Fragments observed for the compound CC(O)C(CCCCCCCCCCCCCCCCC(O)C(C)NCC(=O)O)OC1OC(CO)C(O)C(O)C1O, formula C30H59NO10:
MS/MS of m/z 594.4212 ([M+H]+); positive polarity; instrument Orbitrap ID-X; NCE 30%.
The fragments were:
ions <- data.frame(peak_mz = c(76.0390, 83.0851, 85.0280, 95.0851, 97.1008, 102.0546, 109.1011, 303.3046, 368.3518, 378.3368, 386.3653, 396.3479, 414.3584, 432.3687),
  intensity = c(12, 2, 5, 3, 3, 16, 2, 3, 5, 9, 2, 34, 40, 100),
  ann = c("C2H6NO2+", "C6H11+", "C4H5O2+", "C7H11+", "C7H13+", "C4H8NO2+", "C8H13+", "C22H39+", "C23H46NO2+", "C24H44NO2+", NA, "C24H46NO3+", "C24H48NO4+", "C24H50NO5+"))
